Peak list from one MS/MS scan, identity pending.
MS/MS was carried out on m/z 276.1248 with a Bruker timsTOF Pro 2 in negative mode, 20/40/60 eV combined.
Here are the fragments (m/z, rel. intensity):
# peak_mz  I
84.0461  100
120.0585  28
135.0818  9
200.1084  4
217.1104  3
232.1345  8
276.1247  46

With [M-H]- as the ion type, we get M = 276.1248 + 1.0073 = 277.1321.
Candidates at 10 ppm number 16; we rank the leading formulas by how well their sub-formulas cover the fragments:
C15H19NO4 +2.4 ppm, 100%
C10H20ClN5O2 +5.5 ppm, 100%
C9H20N5O3P +6.1 ppm, 100%
C13H16FN5O -6.5 ppm, 95%
C8H16FN7O3 +8.0 ppm, 95%
Coverage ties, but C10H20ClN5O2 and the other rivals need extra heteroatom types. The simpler C15H19NO4 is right (+2.4 ppm; RDBE 7).
Major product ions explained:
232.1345 C14H18NO2-, loss of carbon dioxide (CO2)
200.1084 C13H14NO-, loss of C2H4O3
135.0818 C9H11O-, loss of C6H7NO3
120.0585 C8H8O-, loss of C7H10NO3
84.0461 C4H6NO-, loss of C11H12O3
Structural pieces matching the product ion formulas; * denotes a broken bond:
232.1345 *C1(C(=O)NCCc2cc(C)ccc2OC)CC1
200.1084 *c1ccc(C)cc1CCNC(=O)C1(*)CC1
135.0818 *Cc1cc(C)ccc1OC
120.0585 *c1cc(C)ccc1OC
Structure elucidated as c1cc(OC)c(CCNC(=O)C2(C(=O)O)CC2)cc1C; its formula is C15H19NO4.
